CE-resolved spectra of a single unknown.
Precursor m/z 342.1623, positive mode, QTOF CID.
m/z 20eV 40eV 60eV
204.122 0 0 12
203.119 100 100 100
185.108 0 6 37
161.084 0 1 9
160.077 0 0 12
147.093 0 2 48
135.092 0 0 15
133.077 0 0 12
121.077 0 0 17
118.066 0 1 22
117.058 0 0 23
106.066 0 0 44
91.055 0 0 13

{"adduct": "[M+H]+", "formula": "C19H20FN3O2", "smiles": "CC(Nc1cccc(N2CCCC2=O)c1)C(=O)Nc1ccccc1F"}
